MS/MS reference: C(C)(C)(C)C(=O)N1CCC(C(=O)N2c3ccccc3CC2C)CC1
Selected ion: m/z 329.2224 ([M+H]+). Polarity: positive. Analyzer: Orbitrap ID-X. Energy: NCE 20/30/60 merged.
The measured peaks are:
41.0385 3
57.0697 100
58.0650 7
82.0649 4
84.0806 8
112.0755 18
134.0962 6
168.1382 4
196.1331 38
227.1544 12
243.1491 8
245.1650 5
329.2220 88
